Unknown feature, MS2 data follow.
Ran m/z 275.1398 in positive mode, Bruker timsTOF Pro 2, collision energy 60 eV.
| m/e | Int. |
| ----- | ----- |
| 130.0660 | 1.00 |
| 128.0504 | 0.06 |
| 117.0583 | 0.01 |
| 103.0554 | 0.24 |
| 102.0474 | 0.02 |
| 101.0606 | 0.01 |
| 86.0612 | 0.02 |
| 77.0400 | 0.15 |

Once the [M+H]+ adduct is accounted for, M = 275.1398 - 1.0073 = 274.1325 Da.
How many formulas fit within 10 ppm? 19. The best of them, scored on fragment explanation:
C8H18N8OS +0.3 ppm, 30%
C15H18N2O3 +2.8 ppm, 100%
C13H15FN6 -6.2 ppm, 99%
C9H19N6O2P +6.6 ppm, 30%
C8H15FN8O2 +8.5 ppm, 100%
Rather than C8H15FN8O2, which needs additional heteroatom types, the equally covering C15H18N2O3 is selected (+2.8 ppm, RDBE 8).
Fragment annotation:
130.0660 C9H8N+, loss of C6H11NO3; indolylmethyl (quinolinium)
128.0504 C9H6N+, loss of C6H13NO3
77.0400 C6H5+, loss of C9H14N2O3; phenyl
Formula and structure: C15H18N2O3; COC(=O)CCCNC(=O)Cc1c[nH]c2ccccc12
